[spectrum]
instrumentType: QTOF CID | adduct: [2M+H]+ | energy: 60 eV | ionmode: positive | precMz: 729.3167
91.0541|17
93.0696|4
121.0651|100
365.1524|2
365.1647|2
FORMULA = C20H20N4O3
SMILES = COc1ccccc1Cn1cnc2cc(C(=O)N3CCNC(=O)C3)ccc21
